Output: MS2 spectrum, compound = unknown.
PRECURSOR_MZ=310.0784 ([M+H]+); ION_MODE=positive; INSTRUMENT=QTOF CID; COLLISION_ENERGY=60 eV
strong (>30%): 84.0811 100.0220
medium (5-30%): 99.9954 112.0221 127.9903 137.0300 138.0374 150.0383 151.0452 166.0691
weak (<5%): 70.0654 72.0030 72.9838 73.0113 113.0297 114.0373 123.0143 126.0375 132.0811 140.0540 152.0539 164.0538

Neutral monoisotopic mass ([M+H]+): 310.0784 - 1.0073 = 309.0711 Da
Mass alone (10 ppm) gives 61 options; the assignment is C14H16ClN3OS, error +2.8 ppm, RDBE 8.
Observed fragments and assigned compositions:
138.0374 C7H8NS+, loss of C7H9ClN2O
137.0300 C7H7NS+, loss of C7H10ClN2O
127.9903 C5H3ClNO+, loss of C9H14N2S
112.0221 C5H6NS+, loss of C9H11ClN2O
100.0220 C4H6NS+, loss of C10H11ClN2O
99.9954 C4H3ClN+, loss of C10H14N2OS
84.0811 C5H10N+, loss of C9H7ClN2OS; tetrahydropyridinium (piperidine type)
Taken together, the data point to Cc1csc(C2CCCCN2C(=O)c2cc(Cl)c[nH]2)n1 (C14H16ClN3OS).
